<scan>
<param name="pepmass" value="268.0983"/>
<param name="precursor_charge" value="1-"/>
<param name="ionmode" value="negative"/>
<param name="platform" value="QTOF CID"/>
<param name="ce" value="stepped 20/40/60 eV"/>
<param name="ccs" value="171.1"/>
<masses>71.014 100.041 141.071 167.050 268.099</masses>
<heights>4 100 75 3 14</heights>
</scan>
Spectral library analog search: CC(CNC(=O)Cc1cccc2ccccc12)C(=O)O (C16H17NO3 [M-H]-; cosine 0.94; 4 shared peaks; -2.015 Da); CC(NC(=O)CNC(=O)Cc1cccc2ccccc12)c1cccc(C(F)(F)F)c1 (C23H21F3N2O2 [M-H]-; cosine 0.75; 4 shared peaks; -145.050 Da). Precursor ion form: [M-H]-. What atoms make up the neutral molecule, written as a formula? C16H15NO3. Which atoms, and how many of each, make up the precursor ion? C16H14NO3-. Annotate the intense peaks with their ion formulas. 141.071 C11H9-, 100.041 C4H6NO2-, 71.014 C3H3O2-. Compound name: 1-[2-(naphthalen-1-yl)acetyl]azetidine-3-carboxylic acid. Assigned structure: O=C(O)C1CN(C(=O)Cc2cccc3ccccc23)C1.
